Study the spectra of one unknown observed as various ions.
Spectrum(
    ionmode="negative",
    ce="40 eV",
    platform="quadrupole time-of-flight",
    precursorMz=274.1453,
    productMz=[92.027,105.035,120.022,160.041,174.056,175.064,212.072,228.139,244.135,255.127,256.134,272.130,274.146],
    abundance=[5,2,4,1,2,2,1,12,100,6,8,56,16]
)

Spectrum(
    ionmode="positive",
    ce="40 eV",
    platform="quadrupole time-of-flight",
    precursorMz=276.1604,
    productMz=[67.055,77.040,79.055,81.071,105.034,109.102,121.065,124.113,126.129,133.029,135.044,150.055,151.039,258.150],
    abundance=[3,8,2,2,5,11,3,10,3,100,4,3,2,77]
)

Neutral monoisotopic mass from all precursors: 275.1526 from 274.1453 as [M-H]-; 275.1531 from 276.1604 as [M+H]+.
Formula	C16H21NO3
Fragments	from the [M+H]+ precursor, 258.150 C16H20NO2+; 133.029 C8H5O2+; 124.113 C8H14N+; 109.102 C8H13+; 77.040 C6H5+
Smiles	O=C(c1ccc(O)c(CO)c1)N1CC2CCCC(C2)C1
